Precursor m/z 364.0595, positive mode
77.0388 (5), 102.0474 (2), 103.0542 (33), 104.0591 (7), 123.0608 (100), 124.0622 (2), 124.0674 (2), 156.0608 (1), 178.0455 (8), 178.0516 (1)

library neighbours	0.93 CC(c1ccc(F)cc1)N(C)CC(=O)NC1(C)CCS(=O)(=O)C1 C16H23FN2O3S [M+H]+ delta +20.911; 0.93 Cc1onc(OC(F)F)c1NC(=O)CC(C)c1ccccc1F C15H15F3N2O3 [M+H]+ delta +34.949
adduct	[M+Na]+
neutral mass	341.0709
formula	C13H15F4NO3S
diagnostic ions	77.0388 = phenyl
smiles	c1cc(F)ccc1C(C)S(=O)(=O)CC(=O)N(C)CC(F)(F)F
instrument	Bruker timsTOF Pro 2
collision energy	40 eV
ccs	175.4
